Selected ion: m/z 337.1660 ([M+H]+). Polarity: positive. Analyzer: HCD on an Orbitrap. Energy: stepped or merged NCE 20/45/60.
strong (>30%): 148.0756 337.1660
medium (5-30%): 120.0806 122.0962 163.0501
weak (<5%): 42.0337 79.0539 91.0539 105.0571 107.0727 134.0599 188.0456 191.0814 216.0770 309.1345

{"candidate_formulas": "C19H20N4O2 (+0.3 ppm), C12H20N10S (-1.7 ppm), C16H26F2O3S (+4.9 ppm); 23 CHNOPSFCl formulas within 5 ppm", "formula": "C19H20N4O2", "fragments": "309.1345 C17H17N4O2+, 148.0756 C9H10NO+, 122.0962 C8H12N+, 120.0806 C8H10N+", "smiles": "CCn1cnc2cc(NC(=O)c3ccc(N(C)C)cc3)ccc2c1=O"}
